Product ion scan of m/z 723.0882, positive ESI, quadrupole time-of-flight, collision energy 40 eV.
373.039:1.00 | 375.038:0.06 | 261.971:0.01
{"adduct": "[2M+Na]+", "neutral_mass": "350.0492", "formula": "C16H15ClN2O3S"}
